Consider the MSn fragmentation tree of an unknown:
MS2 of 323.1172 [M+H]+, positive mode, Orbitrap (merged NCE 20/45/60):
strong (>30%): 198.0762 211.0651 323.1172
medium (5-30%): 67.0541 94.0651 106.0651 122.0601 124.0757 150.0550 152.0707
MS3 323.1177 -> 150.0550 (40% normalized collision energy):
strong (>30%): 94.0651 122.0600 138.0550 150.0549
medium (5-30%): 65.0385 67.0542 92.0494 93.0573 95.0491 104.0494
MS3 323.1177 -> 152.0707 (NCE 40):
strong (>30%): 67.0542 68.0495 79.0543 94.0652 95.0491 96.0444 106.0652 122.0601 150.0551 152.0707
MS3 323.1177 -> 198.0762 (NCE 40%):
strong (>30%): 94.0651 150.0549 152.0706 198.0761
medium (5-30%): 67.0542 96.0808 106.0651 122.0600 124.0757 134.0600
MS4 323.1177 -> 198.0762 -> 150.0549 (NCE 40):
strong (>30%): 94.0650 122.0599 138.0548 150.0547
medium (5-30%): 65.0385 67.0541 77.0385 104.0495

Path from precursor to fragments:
C14H19N4O3S+ -(C6H11N3OS)-> C8H8NO2+
C14H19N4O3S+ -(C6H9N3OS)-> C8H10NO2+
Formula: C14H18N4O3S
Smiles: c1(C(=O)Nc2nnc(CCC)s2)coc(C2CCOCC2)n1
